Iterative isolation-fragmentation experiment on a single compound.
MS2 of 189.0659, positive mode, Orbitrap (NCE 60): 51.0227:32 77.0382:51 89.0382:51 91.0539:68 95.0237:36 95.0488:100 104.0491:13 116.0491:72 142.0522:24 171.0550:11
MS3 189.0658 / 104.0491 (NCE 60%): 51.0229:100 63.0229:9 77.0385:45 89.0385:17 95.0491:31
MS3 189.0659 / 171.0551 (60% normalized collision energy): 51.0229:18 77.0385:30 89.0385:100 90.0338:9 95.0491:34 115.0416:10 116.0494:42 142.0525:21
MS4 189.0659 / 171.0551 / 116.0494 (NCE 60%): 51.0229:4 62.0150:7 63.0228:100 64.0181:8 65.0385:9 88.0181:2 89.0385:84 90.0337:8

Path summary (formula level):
C10H9N2O2+, minus H2O gives C10H7N2O+, minus C2HNO gives C8H6N+
ADDUCT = [M+H]+
FORMULA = C10H8N2O2
SMILES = O=C(O)c1ccnn1-c1ccccc1
NAME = 1-phenyl-1H-pyrazole-5-carboxylic acid
